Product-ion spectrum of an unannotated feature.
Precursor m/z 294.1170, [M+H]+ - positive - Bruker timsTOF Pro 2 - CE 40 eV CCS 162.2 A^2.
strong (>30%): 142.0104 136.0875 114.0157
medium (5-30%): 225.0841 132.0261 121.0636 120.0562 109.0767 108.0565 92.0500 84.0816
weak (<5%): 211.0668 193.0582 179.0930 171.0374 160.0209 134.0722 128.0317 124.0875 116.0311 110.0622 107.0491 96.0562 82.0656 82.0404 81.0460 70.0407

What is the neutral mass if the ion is [M+H]+? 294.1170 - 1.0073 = 293.1097 Da.
Elemental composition C13H13F2N5O (+3.1 ppm, RDBE 9), picked from 25 formulas within 10 ppm.
Key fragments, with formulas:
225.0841 C11H11F2N2O+, loss of C2H3N3
142.0104 C6H2F2NO+, loss of C7H12N4
124.0875 C6H10N3+, loss of C7H4F2N2O
120.0562 C6H6N3+, loss of C7H8F2N2O
114.0157 C5H2F2N+, loss of C8H12N4O
92.0500 C6H6N+, loss of C7H8F2N4O
84.0816 C5H10N+, loss of C8H4F2N4O; tetrahydropyridinium (piperidine type)
82.0404 C3H4N3+, loss of C10H10F2N2O
Best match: O=C(c1ncc(F)cc1F)N1CCCCC1c1nc[nH]n1 [C13H13F2N5O]
